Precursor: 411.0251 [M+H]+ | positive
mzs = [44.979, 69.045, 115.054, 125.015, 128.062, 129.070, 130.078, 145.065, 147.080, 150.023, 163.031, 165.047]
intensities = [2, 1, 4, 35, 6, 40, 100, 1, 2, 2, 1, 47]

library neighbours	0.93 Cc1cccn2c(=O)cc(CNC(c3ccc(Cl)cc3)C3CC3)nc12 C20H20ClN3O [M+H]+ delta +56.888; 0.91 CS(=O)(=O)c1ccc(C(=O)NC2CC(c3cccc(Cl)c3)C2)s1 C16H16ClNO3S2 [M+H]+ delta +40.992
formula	C19H17Cl3N2S
class	Phenylbutylamines
groups	thioether; benzene ring; imidazole; aryl chloride
smiles	Clc1ccc(CCC(Cn2ccnc2)Sc2c(Cl)cccc2Cl)cc1
name	Butoconazole
instrument	Orbitrap ID-X
collision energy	60% (normalized)
